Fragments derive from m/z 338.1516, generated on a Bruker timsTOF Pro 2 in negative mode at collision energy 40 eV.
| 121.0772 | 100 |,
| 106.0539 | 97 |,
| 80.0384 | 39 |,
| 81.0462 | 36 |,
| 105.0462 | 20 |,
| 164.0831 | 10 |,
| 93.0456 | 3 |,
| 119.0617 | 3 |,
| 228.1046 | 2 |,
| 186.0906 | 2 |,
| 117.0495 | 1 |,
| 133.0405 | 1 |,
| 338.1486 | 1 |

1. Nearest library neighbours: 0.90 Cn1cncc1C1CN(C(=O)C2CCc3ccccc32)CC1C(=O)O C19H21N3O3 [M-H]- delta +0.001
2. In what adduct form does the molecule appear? [M-H]-
3. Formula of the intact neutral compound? C19H21N3O3
4. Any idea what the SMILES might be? Cn1ccnc1C1C(C(=O)O)CC(=O)N1CC1(c2ccccc2)CC1
